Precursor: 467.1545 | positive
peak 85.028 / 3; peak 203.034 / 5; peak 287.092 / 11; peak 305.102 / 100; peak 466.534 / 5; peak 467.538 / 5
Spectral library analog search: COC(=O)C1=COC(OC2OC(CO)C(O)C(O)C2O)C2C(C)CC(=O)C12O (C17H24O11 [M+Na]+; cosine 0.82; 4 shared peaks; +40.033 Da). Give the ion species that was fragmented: [M+H]+. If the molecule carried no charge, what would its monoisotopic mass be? 466.1475. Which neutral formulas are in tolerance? C16H24F6N4O3S (-0.2 ppm), C22H26O11 (-0.6 ppm), C17H23FN10OS2 (-2.0 ppm), C24H21ClF2N6 (-2.6 ppm); 160 CHNOPSFCl formulas within 5 ppm. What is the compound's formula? C22H26O11. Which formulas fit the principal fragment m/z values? 305.102 C16H17O6+, 287.092 C16H15O5+, 203.034 C11H7O4+, 85.028 C4H5O2+. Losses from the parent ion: C6H10O5 (an anhydrohexose) to 305.102, C6H12O6 (a hexose) to 287.092. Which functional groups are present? alcohol, glycoside, benzene ring, furan. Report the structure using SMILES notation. c1cc2c(OCC(O)C(C)(C)OC3OC(CO)C(O)C(O)C3O)c3ccc(=O)oc3cc2o1. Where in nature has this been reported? Prangos pabularia. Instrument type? Orbitrap ID-X. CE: NCE 20.
